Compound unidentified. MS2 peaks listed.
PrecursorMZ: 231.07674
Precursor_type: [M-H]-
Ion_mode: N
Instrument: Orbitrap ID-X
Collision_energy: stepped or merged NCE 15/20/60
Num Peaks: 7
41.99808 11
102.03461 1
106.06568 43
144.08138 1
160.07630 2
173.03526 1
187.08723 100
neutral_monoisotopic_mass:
232.0848
Precursor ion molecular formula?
C12H11N2O3-
Determine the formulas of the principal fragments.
187.08723 C11H11N2O-; 106.06568 C7H8N-; 41.99808 CNO-
Give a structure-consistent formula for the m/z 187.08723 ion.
C11H11N2O-
Loss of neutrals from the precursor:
CO2 (carbon dioxide) to 187.08723
Characteristic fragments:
41.99808 = cyanate
Which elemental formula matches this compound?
C12H12N2O3
What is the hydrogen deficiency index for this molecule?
8
What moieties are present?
carboxylic acid, lactam, benzene ring
What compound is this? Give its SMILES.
Cc1cccc(N2N=C(C(=O)O)CCC2=O)c1
